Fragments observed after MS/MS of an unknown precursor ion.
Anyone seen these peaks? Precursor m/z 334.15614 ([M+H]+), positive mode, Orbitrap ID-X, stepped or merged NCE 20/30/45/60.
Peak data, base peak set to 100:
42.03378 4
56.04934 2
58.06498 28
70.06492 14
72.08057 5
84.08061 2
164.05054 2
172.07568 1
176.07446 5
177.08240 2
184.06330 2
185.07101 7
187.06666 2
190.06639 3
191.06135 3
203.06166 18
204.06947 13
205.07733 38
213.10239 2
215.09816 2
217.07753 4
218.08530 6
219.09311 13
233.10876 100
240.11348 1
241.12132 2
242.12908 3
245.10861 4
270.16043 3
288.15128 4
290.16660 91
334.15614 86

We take [M+H]+, so the intact neutral weighs 334.15614 - 1.0073 = 333.1489 Da.
Entry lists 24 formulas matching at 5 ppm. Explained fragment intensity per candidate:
C17H20FN3O3 0.0 ppm, 100%
C8H22F2N7O3P -0.4 ppm, 93%
C18H24NO3P -1.6 ppm, 92%
Most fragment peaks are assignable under C17H20FN3O3, so it is kept (0.0 ppm, RDBE 9).
Major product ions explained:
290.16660 C16H21FN3O+, loss of carbon dioxide (CO2)
233.10876 C13H14FN2O+, loss of C4H7NO2
219.09311 C12H12FN2O+, loss of C5H9NO2
205.07733 C11H10FN2O+, loss of C6H11NO2
204.06947 C11H9FN2O+, loss of C6H12NO2
203.06166 C11H8FN2O+, loss of C6H13NO2
185.07101 C11H9N2O+, loss of C6H12FNO2
70.06492 C4H8N+, loss of C13H13FN2O3
58.06498 C3H8N+, loss of C14H13FN2O3
Possible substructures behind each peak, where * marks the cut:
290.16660 *c1cn(CC)c2cc(N3CCN(C)CC3)c(F)cc2c1=O
Class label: Quinolines and derivatives / Quinoline carboxylic acids
Everything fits Pefloxacin, C17H20FN3O3, SMILES CCn1cc(C(=O)O)c(=O)c2cc(F)c(N3CCN(C)CC3)cc21.
